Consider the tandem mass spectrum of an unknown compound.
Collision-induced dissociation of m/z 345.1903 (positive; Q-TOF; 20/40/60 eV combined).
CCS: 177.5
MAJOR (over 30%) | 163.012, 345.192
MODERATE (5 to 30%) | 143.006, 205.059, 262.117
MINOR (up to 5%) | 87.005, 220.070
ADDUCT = [M+H]+
FORMULA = C16H23F3N4O
SMILES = CC(C)n1ncc(C(=O)N2CCCN3CCCC3C2)c1C(F)(F)F
